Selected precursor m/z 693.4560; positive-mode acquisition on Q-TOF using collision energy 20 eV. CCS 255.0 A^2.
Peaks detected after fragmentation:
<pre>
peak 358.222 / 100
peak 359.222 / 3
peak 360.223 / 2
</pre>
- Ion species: [2M+Na]+
- Predicted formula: C17H29N5O2
- Key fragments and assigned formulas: 358.222 C17H29N5NaO2+
